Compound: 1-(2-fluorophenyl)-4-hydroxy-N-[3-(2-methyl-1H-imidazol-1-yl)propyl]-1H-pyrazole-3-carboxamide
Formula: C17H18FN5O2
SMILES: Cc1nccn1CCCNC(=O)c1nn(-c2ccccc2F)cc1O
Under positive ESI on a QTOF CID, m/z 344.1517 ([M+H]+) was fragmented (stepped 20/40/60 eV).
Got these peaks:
# Mass	Rel. Int.
205.0424	1000
262.1000	617
344.1524	352
122.0407	171
204.0577	122
95.0295	27
CCS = 177.6
